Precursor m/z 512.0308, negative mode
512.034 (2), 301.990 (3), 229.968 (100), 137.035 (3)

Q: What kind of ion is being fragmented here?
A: [M-H]-
Q: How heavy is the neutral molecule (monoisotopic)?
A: 513.0373
Q: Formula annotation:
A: C21H15ClF3N3O5S
Q: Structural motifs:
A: ester; ketone; aniline nitrogen; nitro; benzene ring; thiophene; trifluoromethyl
Q: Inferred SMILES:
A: O=C(c1ccc(Cl)c([N+](=O)[O-])c1)c1sc(Nc2ccccc2C(F)(F)F)c(C(=O)OCC)c1N
Q: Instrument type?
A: Orbitrap ID-X
Q: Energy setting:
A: 15% (normalized)
